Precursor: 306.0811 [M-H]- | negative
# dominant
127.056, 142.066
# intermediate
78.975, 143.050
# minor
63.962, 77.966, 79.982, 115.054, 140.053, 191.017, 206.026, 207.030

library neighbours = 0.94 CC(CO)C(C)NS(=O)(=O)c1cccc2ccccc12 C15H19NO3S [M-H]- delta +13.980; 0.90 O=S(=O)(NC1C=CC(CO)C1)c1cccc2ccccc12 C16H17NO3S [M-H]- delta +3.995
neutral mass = 307.0878
formula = C15H17NO4S
groups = carboxylic acid, sulfonamide, benzene ring
smiles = CC(C)C(NS(=O)(=O)c1ccc2ccccc2c1)C(=O)O
name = (2R)-3-methyl-2-(naphthalene-2-sulfonamido)butanoic acid
instrument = Bruker timsTOF Pro 2
collision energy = 60 eV
ccs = 170.7
